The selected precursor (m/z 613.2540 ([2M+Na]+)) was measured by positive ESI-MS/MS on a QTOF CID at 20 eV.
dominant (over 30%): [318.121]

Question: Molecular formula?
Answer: C17H17N3O2
